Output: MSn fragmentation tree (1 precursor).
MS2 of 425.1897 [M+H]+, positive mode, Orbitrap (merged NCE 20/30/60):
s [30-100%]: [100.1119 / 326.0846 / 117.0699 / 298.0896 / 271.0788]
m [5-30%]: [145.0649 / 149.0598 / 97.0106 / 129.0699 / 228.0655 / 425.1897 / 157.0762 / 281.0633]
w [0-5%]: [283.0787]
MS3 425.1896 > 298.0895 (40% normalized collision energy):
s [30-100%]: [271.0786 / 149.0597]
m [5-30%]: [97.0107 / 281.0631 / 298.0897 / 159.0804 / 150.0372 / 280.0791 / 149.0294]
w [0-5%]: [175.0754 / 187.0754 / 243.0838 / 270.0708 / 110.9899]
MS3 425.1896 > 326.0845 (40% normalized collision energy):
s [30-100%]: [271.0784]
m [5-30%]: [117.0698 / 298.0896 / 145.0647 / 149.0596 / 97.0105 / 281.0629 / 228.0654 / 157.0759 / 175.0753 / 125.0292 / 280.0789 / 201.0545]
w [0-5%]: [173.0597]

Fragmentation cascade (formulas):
C24H29N2O3S+ -(C7H13NO)-> C17H16NO2S+
C24H29N2O3S+ -(C6H13N)-> C18H16NO3S+
FORMULA	C24H28N2O3S
SMILES	Cc1cc(C)c2c(=O)cc(C(=O)NCC(c3cccs3)N3CCCCCC3)oc2c1
